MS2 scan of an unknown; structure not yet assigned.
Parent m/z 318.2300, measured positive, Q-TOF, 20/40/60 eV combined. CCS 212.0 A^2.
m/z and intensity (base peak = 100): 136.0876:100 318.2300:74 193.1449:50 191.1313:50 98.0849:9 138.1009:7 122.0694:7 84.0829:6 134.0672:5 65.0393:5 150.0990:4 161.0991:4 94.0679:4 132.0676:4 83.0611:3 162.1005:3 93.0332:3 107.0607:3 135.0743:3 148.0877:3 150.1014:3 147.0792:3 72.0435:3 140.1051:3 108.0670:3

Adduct [M+H]+ -> M = 318.2300 - 1.0073 = 317.2227 Da
With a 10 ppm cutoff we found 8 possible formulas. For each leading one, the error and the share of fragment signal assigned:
C14H28FN5O2 +0.1 ppm, 88%
C15H32N3O2P -1.5 ppm, 83%
C16H32ClN3O -2.1 ppm, 77%
C17H27N5O +3.7 ppm, 91%
Equal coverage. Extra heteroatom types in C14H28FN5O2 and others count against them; C17H27N5O stands (+3.7 ppm, RDBE 7).
Peak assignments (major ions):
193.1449 C10H17N4+, loss of C7H11NO
138.1009 C7H12N3+, loss of C10H16N2O
136.0876 C7H10N3+, loss of C10H18N2O
132.0676 C8H8N2+, loss of C9H20N3O
122.0694 C6H8N3+, loss of C11H20N2O
98.0849 C5H10N2+, loss of C12H18N3O
65.0393 C5H5+, loss of C12H23N5O
The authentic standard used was 5-{[2-(4-methylpiperazin-1-yl)pyrimidin-5-yl]methyl}-8-oxa-5-azaspiro[3.5]nonane, C17H27N5O, SMILES CN1CCN(c2ncc(CN3CCOCC34CCC4)cn2)CC1.
